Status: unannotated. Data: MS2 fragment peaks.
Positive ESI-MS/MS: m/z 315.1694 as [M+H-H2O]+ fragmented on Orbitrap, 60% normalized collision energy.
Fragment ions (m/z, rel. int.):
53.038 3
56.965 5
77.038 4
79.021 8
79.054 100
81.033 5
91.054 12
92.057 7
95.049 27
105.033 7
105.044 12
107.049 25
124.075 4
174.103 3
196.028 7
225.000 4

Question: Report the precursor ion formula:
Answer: C18H23N2O3+
Question: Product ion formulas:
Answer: 107.049 C7H7O+, 105.044 C6H5N2+, 95.049 C6H7O+, 91.054 C7H7+, 79.054 C6H7+
Question: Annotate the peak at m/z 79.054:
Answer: C6H7+
Question: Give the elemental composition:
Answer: C18H24N2O4
Question: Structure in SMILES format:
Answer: CCCCOc1ccc(NC(=O)NCCC(O)c2ccoc2)cc1
